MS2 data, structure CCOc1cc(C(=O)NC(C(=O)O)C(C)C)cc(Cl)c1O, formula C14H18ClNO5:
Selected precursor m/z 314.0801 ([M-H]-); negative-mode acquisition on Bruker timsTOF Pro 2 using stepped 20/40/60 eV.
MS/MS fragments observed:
strong (>30%): 314.079 [C14H17ClNO5-] 142.051 [C6H8NO3-] 171.021 [C8H8ClO2-] 234.113 [C13H16NO3-] 205.074 [C11H11NO3-] 141.982 [C6H3ClO2-]
medium (5-30%): 270.090 [C13H17ClNO3-] 142.990 [C6H4ClO2-]
Collision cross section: 178.5
